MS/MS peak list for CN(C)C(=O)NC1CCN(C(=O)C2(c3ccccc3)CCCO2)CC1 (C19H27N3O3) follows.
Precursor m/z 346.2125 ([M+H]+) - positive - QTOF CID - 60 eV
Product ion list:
strong (>30%) | 105.034
medium (5-30%) | 77.039 / 147.081
weak (<5%) | 128.063 / 91.055
CCS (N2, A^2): 181.2
